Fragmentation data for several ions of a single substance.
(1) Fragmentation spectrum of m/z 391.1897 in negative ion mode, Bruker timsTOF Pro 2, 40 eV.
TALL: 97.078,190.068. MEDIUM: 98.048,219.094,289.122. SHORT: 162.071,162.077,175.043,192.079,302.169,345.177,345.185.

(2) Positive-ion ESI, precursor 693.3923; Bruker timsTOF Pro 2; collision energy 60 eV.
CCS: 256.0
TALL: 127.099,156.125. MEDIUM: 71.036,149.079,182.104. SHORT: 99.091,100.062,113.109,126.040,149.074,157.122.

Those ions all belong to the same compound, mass 346.1915 from 391.1897 as [M+HCOO]-; 346.1925 from 693.3923 as [2M+H]+.
Q: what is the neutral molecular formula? C17H23FN6O. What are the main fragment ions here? from the [M+HCOO]- precursor, 289.122 C13H14FN6O-; 219.094 C12H12FN2O-; 190.068 C11H9FNO-; 98.048 C2H4N5-; 97.078 C5H9N2-. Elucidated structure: CCCCn1nnnc1CNC(=O)NCC1(c2cccc(F)c2)CC1.
